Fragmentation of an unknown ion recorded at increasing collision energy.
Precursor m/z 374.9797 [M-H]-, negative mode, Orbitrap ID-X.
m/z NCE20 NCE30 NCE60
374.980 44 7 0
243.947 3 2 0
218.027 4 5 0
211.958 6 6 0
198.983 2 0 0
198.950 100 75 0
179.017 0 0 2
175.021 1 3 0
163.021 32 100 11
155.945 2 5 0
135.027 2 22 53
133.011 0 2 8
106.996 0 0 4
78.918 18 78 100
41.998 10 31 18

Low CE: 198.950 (C6H4BrN2O-) most intense. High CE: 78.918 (Br-) most intense.
Give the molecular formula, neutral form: C16H13BrN2O2S. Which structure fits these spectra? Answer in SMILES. O=C(NCC(c1ccsc1)c1ccco1)c1cncc(Br)c1.
